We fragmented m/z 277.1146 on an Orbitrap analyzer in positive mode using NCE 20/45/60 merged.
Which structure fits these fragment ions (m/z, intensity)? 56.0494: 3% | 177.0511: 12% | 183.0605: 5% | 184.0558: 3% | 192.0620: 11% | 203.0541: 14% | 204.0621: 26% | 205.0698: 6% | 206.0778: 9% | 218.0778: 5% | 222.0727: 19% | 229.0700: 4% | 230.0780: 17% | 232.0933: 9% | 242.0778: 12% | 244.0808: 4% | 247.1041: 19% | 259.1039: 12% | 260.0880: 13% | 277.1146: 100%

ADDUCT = [M+H]+
FORMULA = C15H14F2N2O
GROUPS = primary amine, benzene ring, pyridine, aryl fluoride
NAME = rac-(2R,3S)-2-[5-(3,5-difluorophenyl)pyridin-3-yl]oxolan-3-amine
SMILES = c1(F)cc(F)cc(-c2cncc(C3OCCC3N)c2)c1
